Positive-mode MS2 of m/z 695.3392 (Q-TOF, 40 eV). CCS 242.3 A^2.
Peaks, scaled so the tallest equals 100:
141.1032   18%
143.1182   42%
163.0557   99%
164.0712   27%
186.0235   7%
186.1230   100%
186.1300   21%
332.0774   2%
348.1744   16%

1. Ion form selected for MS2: [2M+H]+
2. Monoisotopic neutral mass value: 347.1645
3. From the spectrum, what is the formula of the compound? C18H22FN3O3
4. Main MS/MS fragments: 186.1230 C8H16N3O2+; 163.0557 C10H8FO+; 143.1182 C7H15N2O+
5. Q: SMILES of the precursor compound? O=C1CN(C(=O)NC(C)c2cc3cccc(F)c3o2)CCCN1CC
